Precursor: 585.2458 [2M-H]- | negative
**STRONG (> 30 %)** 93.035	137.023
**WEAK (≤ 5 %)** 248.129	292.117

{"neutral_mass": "293.1263", "formula": "C15H19NO5", "fragments": "292.117 C15H18NO5-; 137.023 C7H5O3-; 93.035 C6H5O-", "smiles": "O=C(O)c1ccc(OCCNC(=O)C2CCOCC2)cc1", "instrument": "Bruker timsTOF Pro 2", "collision_energy": "60 eV", "ccs": "236.1"}
